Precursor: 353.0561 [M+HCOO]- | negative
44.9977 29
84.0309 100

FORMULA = C12H10ClFN6O
GROUPS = benzene ring, furan, aryl fluoride, aryl chloride
SMILES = Nc1nnnn1NCc1ccc(-c2ccc(F)c(Cl)c2)o1
NAME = N~1~-{[5-(3-chloro-4-fluorophenyl)furan-2-yl]methyl}-1H-tetrazole-1,5-diamine
INSTRUMENT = Orbitrap ID-X
COLLISION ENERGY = NCE 15%
